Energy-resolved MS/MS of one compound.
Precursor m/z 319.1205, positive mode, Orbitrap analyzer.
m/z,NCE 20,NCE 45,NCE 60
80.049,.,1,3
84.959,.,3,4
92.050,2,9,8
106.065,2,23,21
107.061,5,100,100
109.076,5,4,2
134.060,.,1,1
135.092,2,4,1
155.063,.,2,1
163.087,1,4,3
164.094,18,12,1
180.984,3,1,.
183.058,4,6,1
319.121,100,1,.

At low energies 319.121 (C17H20ClN2O2+) dominates the spectrum; 107.061 (C6H7N2+) does so at high energies.
{"adduct": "[M+H]+", "formula": "C17H19ClN2O2", "smiles": "Cc1cc(OC(C)C(=O)NCc2cccnc2)cc(C)c1Cl"}
